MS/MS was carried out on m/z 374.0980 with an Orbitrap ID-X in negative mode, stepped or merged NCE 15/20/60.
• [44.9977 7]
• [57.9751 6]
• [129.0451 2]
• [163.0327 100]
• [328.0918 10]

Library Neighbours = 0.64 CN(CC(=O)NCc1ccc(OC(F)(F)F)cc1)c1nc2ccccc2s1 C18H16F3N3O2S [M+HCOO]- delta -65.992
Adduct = [M+HCOO]-
Formula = C17H16FN3OS
Fragments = 328.0918 C17H15FN3OS-
Rdbe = 11
Groups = amide, nitrile, thioether, benzene ring, pyridine, aryl fluoride
Smiles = Cc1cc(C)c(C#N)c(SCCC(=O)Nc2ccc(F)cc2)n1
